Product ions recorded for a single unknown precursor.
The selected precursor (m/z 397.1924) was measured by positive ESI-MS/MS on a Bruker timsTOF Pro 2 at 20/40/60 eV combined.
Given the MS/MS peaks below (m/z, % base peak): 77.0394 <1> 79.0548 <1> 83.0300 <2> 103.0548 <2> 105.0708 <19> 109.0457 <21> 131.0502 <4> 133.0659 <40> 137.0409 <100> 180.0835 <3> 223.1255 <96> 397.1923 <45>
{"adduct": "[M+H]+", "neutral_mass": "396.1849", "precursor_ion": "C23H26FN2O3+", "fragments": "223.1255 C12H16FN2O+, 137.0409 C8H6FO+, 109.0457 C7H6F+", "diagnostic_ions": "109.0457 = fluorobenzyl", "formula": "C23H25FN2O3", "rdbe": "12", "groups": "amide; benzene ring; piperazine; aryl fluoride", "smiles": "Cc1ccc(C(=O)N2CCN(C(=O)CC3CCOc4ccccc43)CC2)cc1F"}
